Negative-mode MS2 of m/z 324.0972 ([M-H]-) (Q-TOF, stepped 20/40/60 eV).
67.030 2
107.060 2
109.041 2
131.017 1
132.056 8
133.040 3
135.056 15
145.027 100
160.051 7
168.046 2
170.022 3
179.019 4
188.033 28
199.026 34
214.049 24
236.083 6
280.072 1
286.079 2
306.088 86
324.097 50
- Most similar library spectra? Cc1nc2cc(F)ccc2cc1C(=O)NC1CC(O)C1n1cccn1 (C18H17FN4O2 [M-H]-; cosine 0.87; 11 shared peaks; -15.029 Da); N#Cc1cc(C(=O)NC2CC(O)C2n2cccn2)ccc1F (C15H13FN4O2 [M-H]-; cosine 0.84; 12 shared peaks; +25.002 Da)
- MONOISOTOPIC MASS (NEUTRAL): 325.1038
- Formula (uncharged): C15H14F3N3O2
- Annotated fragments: 306.088 C15H11F3N3O-, 214.049 C10H7F3NO-, 199.026 C9H4F3NO-, 188.033 C8H5F3NO-, 160.051 C8H6N3O-, 145.027 C7H4F3-, 135.056 C7H7N2O-, 132.056 C7H6N3-
- What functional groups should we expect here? amide, alcohol, benzene ring, pyrazole, trifluoromethyl
- Please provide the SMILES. O=C(NC1CC(O)C1n1cccn1)c1ccccc1C(F)(F)F
